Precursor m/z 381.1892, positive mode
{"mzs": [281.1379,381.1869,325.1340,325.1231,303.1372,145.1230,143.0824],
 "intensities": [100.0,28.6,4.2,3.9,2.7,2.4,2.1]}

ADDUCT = [M+Na]+
FORMULA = C19H26N4O3
FRAGMENTS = 281.1379 C14H18N4NaO+
NAME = tert-butyl 4-[(5-benzyl-1,3,4-oxadiazol-2-yl)methyl]piperazine-1-carboxylate
SMILES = N1(C(=O)OC(C)(C)C)CCN(Cc2nnc(Cc3ccccc3)o2)CC1
INSTRUMENT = Bruker timsTOF Pro 2
COLLISION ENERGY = 20 eV
CCS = 194.2
